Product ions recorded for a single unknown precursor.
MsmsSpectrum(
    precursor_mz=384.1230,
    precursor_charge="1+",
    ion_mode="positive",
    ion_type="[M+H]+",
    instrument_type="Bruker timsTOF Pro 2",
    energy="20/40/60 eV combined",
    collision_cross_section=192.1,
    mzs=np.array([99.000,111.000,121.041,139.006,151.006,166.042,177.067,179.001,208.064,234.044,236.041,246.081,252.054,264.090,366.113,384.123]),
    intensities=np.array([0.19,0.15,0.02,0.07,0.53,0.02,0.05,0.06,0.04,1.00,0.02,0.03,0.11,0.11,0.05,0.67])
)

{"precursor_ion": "C19H19ClN5O2+", "fragments": "366.113 C19H17ClN5O+, 234.044 C11H9ClN3O+, 111.000 C6H4Cl+", "neutral_losses": "H2O (water) to 366.113", "formula": "C19H18ClN5O2", "groups": "amide; benzene ring; pyridine; aryl chloride", "smiles": "CCc1nc(C(=O)N2CC(C)Oc3ncccc32)nn1-c1ccccc1Cl"}
